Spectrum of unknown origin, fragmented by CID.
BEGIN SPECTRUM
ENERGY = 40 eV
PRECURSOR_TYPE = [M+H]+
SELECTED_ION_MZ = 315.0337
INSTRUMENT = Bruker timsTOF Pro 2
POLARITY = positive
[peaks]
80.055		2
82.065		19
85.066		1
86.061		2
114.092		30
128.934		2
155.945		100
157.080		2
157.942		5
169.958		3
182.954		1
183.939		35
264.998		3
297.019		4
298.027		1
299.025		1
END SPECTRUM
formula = C12H15BrN2O3
smiles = COC1CC(CO)N(C(=O)c2ncccc2Br)C1
